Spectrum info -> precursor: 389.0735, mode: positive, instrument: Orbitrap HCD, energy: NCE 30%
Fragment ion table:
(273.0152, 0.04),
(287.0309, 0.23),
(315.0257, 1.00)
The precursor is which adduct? [M+H]+. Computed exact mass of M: 388.0664. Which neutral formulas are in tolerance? C14H12ClF3N6O2 (0.0 ppm), C13H21FO8S2 (+0.1 ppm), C17H16N4O3S2 (-0.4 ppm), C11H15F3N4O6S (-0.6 ppm), C17H8N8O4 (-1.6 ppm); 104 CHNOPSFCl formulas within 5 ppm. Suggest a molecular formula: C17H16N4O3S2. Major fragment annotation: 315.0257 C15H11N2O2S2+; 287.0309 C14H11N2OS2+; 273.0152 C13H9N2OS2+. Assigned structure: CNC(=O)NC(=O)CSc1ncnc2scc(-c3cccc(OC)c3)c12.
